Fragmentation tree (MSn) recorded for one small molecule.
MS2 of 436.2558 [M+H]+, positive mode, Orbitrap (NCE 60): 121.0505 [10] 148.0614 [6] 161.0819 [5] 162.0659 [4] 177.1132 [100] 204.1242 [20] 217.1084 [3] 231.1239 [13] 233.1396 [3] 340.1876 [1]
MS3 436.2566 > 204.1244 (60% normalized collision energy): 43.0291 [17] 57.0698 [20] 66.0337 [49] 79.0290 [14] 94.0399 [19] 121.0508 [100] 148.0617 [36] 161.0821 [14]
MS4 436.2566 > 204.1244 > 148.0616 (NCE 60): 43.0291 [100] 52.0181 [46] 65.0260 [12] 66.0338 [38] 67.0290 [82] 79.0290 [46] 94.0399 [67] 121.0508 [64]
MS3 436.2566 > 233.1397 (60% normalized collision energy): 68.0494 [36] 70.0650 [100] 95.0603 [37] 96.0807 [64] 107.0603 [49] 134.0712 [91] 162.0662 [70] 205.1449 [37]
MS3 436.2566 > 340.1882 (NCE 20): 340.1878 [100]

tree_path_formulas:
C22H30N9O+ -(C12H16N4O)-> C10H14N5+ -(C4H8)-> C6H6N5+
C22H30N9O+ -(C10H13N5)-> C12H17N4O+
Molecular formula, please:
C22H29N9O
What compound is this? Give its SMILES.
CN(C(=O)c1ccc(N2CCCC2)nn1)C1CN(c2ccc3nnc(C(C)(C)C)n3n2)C1
